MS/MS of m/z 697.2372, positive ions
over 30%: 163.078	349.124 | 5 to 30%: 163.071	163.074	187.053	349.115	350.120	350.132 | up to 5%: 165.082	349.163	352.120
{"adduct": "[2M+H]+", "formula": "C17H20N2O4S", "fragments": "187.053 C7H11N2O2S+; 163.074 C10H11O2+", "smiles": "Cc1csc(=O)n1CCC(=O)NC(C)c1ccc2c(c1)OCCO2", "instrument": "Bruker timsTOF Pro 2", "collision_energy": "20 eV"}
